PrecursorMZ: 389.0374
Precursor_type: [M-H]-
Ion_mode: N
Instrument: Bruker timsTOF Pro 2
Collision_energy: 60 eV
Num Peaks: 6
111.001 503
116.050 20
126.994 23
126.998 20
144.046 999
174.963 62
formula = C18H15ClN2O4S
fragments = 174.963 C6H4ClO2S-; 144.046 C9H6NO-; 111.001 C6H4Cl-
rdbe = 12
smiles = O=C(NCCS(=O)(=O)c1ccc(Cl)cc1)c1cc2ccccc2c(=O)[nH]1
